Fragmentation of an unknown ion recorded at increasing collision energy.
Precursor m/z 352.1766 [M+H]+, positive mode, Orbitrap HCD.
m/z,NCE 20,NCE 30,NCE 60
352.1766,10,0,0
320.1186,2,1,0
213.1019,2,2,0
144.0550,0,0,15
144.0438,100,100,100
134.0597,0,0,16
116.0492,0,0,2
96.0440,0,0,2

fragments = 144.0550 C8H6N3+, 144.0438 C9H6NO+, 134.0597 C8H8NO+
formula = C19H21N5O2
smiles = CN(C)c1cncc(OC2CCN(C(=O)c3ccc4[nH]ccc4c3)C2)n1
